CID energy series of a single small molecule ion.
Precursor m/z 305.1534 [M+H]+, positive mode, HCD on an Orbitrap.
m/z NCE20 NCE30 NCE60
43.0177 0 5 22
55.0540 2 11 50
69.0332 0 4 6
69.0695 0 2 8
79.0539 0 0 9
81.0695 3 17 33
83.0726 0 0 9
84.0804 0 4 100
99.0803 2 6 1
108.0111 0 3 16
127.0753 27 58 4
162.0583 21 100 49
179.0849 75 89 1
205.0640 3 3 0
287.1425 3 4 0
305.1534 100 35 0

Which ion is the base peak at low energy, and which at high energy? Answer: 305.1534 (C13H25N2O4S+) and 84.0804 (C5H10N+), respectively.
- Give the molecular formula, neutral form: C13H24N2O4S
- Annotation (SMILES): CC1CC(C(=O)NC2CCCN(S(C)(=O)=O)C2)CCO1
